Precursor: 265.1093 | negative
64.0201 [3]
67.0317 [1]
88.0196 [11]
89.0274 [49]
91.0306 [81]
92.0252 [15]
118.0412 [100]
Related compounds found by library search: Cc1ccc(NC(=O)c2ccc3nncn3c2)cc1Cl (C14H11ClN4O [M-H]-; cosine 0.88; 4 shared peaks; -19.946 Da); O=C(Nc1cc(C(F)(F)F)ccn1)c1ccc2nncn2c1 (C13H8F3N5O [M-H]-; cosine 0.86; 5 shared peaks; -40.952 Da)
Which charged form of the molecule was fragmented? [M-H]-
Possible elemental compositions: C15H14N4O (-0.7 ppm), C7H16ClFN8 (-1.8 ppm), C12H23FOS2 (-3.2 ppm), C12H20F2O2S (+5.1 ppm), C11H22O5S (-8.3 ppm); 19 CHNOPSFCl formulas within 10 ppm
What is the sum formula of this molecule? C15H14N4O
Ion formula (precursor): C15H13N4O-
Major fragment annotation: 118.0412 C6H4N3-
What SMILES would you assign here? Cc1ccc(NC(=O)c2ccc3nncn3c2)c(C)c1
What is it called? N-(2,4-dimethylphenyl)-[1,2,4]triazolo[4,3-a]pyridine-6-carboxamide
Instrument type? Bruker timsTOF Pro 2
Energy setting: 60 eV
Collision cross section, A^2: 165.4
